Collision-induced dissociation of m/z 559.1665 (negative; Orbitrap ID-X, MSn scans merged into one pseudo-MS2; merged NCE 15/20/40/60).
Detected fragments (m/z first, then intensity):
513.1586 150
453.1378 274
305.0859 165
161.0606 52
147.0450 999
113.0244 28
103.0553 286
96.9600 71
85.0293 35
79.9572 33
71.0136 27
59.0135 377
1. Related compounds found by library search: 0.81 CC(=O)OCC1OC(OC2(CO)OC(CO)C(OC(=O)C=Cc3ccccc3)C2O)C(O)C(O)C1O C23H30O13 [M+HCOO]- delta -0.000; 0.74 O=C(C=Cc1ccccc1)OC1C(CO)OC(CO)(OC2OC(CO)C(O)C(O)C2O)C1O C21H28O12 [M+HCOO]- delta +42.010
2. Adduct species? [M+HCOO]-
3. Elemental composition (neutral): C23H30O13
4. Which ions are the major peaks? 453.1378 C21H25O11-; 305.0859 C12H17O9-; 147.0450 C9H7O2-; 103.0553 C8H7-; 59.0135 C2H3O2-
5. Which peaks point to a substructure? 113.0244 = hexuronic-acid or hexose ring fragment; 59.0135 = acetate or sugar cross-ring ion
6. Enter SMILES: CC(=O)OC1C(CO)OC(CO)(OC2OC(COC(=O)C=Cc3ccccc3)C(O)C(O)C2O)C1O
